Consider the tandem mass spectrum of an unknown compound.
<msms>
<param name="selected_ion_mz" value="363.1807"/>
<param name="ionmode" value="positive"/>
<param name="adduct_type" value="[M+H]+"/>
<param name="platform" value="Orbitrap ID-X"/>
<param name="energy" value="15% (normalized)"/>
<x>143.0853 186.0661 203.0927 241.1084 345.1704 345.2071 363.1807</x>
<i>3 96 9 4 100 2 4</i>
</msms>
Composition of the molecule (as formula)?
C21H22N4O2
Structure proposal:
Cn1cc(C(=O)NCC2(C(O)c3ccccc3)CC2)c(-c2cccnc2)n1
